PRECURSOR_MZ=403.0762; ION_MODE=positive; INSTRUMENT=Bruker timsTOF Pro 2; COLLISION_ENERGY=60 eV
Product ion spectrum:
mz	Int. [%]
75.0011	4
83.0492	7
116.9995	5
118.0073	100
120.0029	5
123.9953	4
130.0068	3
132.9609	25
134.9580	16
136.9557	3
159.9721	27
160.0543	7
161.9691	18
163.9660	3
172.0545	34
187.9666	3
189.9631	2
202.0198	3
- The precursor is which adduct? [M+H]+
- Which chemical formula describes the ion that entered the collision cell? C16H21Cl2N4O2S+
- Formula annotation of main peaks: 172.0545 C6H10N3OS+; 159.9721 C6H4Cl2N+; 118.0073 C2H4N3OS+
- m/z 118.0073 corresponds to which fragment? C2H4N3OS+
- Formula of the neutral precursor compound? C16H20Cl2N4O2S
- Structure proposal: CCCn1c(O)nnc1SC(C(=O)Nc1cc(Cl)ccc1Cl)C(C)C
